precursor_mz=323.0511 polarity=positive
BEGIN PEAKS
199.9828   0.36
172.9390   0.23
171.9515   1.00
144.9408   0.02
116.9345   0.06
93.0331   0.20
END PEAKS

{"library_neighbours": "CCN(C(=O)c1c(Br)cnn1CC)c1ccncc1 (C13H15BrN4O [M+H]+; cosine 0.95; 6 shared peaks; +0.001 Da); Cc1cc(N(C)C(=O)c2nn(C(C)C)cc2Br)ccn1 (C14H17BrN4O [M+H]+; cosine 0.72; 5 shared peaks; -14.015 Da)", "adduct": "[M+H]+", "formula": "C13H15BrN4O", "fragments": "199.9828 C6H7BrN3+", "smiles": "c1(Br)cn(CC)nc1C(=O)N(CC)c1ccncc1", "name": "4-bromo-N,1-diethyl-N-(pyridin-4-yl)-1H-pyrazole-3-carboxamide", "instrument": "Bruker timsTOF Pro 2", "collision_energy": "60 eV", "ccs": "167.1"}
